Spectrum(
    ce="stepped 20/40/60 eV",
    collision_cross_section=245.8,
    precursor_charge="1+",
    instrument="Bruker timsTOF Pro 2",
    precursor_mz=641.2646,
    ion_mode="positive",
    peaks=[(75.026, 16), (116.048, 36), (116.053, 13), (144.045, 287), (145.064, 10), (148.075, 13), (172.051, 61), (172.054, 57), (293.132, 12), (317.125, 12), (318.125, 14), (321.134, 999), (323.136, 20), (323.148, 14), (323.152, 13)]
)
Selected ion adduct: [2M+H]+. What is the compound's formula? C18H16N4O2. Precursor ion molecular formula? C36H33N8O4+. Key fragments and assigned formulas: 321.134 C18H17N4O2+, 172.051 C9H6N3O+, 144.045 C9H6NO+, 116.048 C8H6N+. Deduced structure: O=C(c1cccc(-n2ccnn2)c1)N1CCCc2cccc(O)c21. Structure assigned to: 1-[3-(1H-1,2,3-triazol-1-yl)benzoyl]-1,2,3,4-tetrahydroquinolin-8-ol.
